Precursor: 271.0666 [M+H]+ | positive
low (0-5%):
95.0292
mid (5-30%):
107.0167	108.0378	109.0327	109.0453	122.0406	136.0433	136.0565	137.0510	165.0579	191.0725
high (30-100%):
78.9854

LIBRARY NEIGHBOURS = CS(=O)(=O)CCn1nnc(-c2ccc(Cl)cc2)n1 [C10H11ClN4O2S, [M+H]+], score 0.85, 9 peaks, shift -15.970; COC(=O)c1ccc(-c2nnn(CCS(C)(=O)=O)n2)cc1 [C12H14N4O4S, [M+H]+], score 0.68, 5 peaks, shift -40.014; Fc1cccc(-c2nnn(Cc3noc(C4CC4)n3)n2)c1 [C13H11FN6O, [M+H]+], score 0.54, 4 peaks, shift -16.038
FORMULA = C10H11FN4O2S
GROUPS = sulfone; benzene ring; aryl fluoride
SMILES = CS(=O)(=O)CCn1nnc(-c2cccc(F)c2)n1
INSTRUMENT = Bruker timsTOF Pro 2
COLLISION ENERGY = 40 eV
